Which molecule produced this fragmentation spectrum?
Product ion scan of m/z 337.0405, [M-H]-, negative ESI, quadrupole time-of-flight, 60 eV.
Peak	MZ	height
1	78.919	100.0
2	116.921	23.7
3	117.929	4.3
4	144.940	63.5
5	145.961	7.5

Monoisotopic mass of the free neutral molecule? 338.0491. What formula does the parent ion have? C12H14BrN6O-. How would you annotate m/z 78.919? Br-. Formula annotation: C12H15BrN6O. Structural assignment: CCn1ncc(Br)c1C(=O)Nc1cncnc1N(C)C.
